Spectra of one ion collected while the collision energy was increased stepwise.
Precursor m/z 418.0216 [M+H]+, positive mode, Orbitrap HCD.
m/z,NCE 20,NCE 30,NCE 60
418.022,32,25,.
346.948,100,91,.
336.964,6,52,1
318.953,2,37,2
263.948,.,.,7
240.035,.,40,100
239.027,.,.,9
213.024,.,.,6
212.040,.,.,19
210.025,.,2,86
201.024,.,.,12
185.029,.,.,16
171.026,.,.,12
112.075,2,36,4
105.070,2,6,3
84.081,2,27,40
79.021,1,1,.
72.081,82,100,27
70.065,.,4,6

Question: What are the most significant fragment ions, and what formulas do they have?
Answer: 346.948 C14H8BrN2O2S+; 318.953 C13H8BrN2OS+; 112.075 C6H10NO+; 84.081 C5H10N+; 72.081 C4H10N+
Question: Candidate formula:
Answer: C18H16BrN3O2S
Question: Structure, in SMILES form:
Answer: O=C(Cn1cnc2scc(-c3ccc(Br)cc3)c2c1=O)N1CCCC1
